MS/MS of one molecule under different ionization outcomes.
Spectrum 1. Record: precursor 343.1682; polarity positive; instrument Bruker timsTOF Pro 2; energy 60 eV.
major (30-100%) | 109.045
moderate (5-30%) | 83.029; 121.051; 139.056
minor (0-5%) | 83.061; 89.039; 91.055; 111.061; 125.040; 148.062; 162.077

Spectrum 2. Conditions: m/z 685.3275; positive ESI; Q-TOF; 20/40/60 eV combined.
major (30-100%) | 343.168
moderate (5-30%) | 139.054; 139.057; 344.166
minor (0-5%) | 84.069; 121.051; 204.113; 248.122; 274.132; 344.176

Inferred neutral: 342.1609 from 343.1682 as [M+H]+; 342.1601 from 685.3275 as [2M+H]+
Formula	C17H19FN6O
Fragments	from the [2M+H]+ precursor, 343.168 C17H20FN6O+
Smiles	COc1ccc(F)cc1CN1CCN(c2ccc3nncn3n2)CC1
Name	1-[(5-fluoro-2-methoxyphenyl)methyl]-4-{[1,2,4]triazolo[4,3-b]pyridazin-6-yl}piperazine
